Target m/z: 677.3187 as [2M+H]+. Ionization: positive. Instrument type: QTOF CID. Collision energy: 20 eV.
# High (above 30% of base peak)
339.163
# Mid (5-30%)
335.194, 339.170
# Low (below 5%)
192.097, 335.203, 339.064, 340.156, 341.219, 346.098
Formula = C19H19FN4O
Precursor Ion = C38H39F2N8O2+
